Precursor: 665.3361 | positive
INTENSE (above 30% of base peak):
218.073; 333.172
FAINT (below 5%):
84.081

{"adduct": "[2M+H]+", "neutral_mass": "332.1649", "formula": "C17H21FN4O2", "precursor_ion": "C34H43F2N8O4+", "diagnostic_ions": "84.081 = tetrahydropyridinium (piperidine type)", "smiles": "COC1CCCN(C(=O)NCc2ccc(-n3ccnc3)c(F)c2)C1", "instrument": "Bruker timsTOF Pro 2", "collision_energy": "stepped 20/40/60 eV", "ccs": "254.2"}
